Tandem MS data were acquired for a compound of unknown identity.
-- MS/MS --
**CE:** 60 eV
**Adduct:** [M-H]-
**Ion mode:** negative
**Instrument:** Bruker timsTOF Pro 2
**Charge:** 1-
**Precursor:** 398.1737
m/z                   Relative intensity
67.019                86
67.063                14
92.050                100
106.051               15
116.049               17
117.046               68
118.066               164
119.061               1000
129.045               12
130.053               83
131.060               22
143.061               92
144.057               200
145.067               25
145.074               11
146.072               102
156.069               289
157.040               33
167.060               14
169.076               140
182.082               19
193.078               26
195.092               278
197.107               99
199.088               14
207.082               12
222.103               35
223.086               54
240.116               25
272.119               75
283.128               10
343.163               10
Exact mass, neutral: 399.1808
Loss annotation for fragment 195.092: C9H9N5O
Proposed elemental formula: C22H21N7O
Rings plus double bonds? 16
Substructures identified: amide, benzene ring, imidazole
Resolved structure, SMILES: O=C(Nc1ccc(Cc2nnn[nH]2)cc1)C1CCn2c(cnc2-c2ccccc2)C1
